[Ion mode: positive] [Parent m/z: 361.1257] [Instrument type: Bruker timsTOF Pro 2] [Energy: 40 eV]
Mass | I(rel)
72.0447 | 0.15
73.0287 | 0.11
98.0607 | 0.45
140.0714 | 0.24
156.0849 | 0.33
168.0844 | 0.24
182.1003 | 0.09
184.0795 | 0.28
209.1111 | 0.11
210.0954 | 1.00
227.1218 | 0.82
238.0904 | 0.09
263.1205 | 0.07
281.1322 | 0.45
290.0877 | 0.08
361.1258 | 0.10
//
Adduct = [M+H]+
Formula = C15H24N2O4S2
Rdbe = 5
Smiles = CC(C)(C)c1csc(C2CN(C(=O)CCS(C)(=O)=O)CCO2)n1
